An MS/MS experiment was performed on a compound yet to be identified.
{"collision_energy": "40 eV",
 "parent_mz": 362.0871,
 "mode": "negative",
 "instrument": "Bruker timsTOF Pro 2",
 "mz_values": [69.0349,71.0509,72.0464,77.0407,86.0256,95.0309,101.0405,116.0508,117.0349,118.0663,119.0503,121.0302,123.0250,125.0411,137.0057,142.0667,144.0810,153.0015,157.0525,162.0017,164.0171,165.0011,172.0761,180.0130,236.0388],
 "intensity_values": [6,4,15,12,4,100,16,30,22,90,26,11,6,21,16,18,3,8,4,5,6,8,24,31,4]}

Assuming [M-H]-, subtracting the adduct gives 362.0871 + 1.0073 = 363.0944 Da for the neutral.
106 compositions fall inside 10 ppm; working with C18H18FNO4S (+0.9 ppm; RDBE 10).
Working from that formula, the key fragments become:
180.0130 C8H6NO2S-, loss of C10H11FO2
172.0761 C11H10NO-, loss of C7H7FO3S
119.0503 C8H7O-, loss of C10H10FNO3S
118.0663 C8H8N-, loss of C10H9FO4S
117.0349 C8H5O-, loss of C10H12FNO3S
116.0508 C8H6N-, loss of C10H11FO4S
95.0309 C6H4F-, loss of C12H13NO4S
Which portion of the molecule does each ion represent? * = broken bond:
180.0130 *NC1CS(=O)(=O)c2ccccc21
95.0309 *c1ccc(F)cc1
Compound: CC(OCc1ccc(F)cc1)C(=O)NC1CS(=O)(=O)c2ccccc21; Formula: C18H18FNO4S
Stereochemistry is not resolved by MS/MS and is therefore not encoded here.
